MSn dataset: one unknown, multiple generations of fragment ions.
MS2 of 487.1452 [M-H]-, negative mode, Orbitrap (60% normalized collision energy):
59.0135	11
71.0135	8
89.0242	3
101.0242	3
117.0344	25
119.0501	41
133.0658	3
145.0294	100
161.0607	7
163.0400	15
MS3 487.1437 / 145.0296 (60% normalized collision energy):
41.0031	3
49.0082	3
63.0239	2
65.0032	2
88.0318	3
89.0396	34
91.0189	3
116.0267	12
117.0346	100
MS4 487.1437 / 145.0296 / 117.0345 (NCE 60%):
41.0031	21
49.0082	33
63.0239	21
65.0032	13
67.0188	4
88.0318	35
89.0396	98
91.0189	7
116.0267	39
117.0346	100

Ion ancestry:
C21H27O13-, minus C12H22O11 gives C9H5O2-, minus CO gives C8H5O-
FORMULA: C21H28O13
CLASS: Cinnamic acids and derivatives / Hydroxycinnamic acids and derivatives
SMILES: C(=O)(C=Cc1ccc(O)cc1)OCC1OC(OC2(CO)OC(CO)C(O)C2O)C(O)C(O)C1O
